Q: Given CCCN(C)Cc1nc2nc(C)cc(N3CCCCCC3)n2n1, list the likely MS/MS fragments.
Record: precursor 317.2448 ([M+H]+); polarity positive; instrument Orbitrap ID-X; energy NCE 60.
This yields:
<mz_array>86.096 58.065 44.049 43.054</mz_array>
<intensity_array>100 33 20 4</intensity_array>
